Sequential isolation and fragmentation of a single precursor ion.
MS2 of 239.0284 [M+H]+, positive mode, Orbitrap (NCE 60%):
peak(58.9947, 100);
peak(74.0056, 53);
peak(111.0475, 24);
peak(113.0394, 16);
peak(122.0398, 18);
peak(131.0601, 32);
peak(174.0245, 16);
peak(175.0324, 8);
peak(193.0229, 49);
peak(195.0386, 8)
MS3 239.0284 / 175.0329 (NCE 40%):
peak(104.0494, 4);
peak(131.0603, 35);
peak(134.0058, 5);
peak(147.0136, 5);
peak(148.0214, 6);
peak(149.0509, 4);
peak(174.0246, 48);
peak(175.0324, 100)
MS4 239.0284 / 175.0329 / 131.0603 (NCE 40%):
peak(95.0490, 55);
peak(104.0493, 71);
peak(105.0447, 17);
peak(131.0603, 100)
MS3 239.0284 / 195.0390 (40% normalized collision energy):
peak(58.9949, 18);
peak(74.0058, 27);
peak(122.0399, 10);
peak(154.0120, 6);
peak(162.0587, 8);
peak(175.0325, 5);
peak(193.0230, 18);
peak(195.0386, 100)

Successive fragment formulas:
C10H8FN2O2S+, minus CHFO2 gives C9H7N2S+, minus CS gives C8H7N2+
C10H8FN2O2S+, minus CO2 gives C9H8FN2S+
Formula	C10H7FN2O2S
Smiles	O=C(O)c1ccc(Nc2nccs2)cc1F
